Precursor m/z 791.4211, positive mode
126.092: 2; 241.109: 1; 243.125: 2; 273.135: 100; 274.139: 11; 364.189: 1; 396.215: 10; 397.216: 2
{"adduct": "[2M+H]+", "formula": "C20H25N7O2", "smiles": "COC1(c2nc(-c3ccccn3)no2)CCN(Cc2nnc(C)n2C2CC2)CC1", "instrument": "Bruker timsTOF Pro 2", "collision_energy": "60 eV", "ccs": "275.3"}
